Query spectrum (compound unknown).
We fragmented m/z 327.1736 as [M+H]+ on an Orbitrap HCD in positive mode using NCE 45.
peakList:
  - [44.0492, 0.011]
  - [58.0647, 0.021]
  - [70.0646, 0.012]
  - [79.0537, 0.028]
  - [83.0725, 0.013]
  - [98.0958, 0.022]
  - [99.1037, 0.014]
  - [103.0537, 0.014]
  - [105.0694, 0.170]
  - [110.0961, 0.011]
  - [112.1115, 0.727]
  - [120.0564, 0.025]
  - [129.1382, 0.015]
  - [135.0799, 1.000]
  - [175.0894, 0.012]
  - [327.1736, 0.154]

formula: C16H26N2O3S
smiles: COc1ccc(CCS(=O)(=O)NCC2CCN(C)CC2)cc1
